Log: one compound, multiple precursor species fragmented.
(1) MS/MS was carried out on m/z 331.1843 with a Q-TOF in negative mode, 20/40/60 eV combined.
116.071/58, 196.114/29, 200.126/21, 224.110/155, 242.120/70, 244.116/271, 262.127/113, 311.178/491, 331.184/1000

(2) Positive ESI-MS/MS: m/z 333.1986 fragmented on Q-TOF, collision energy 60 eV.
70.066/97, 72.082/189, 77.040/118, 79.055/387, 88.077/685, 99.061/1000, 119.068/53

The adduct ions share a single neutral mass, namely 332.1916 from 331.1843 as [M-H]-; 332.1913 from 333.1986 as [M+H]+.
Formula: C16H26F2N2O3
Fragments: from the [M+H]+ precursor, 119.068 C6H9F2+, 99.061 C6H8F+, 88.077 C4H10NO+, 72.082 C4H10N+, 70.066 C4H8N+
Name: 4,4-difluoro-N-[3-methyl-1-(morpholin-4-yl)-1-oxobutan-2-yl]cyclohexane-1-carboxamide
Smiles: CC(C)C(NC(=O)C1CCC(F)(F)CC1)C(=O)N1CCOCC1
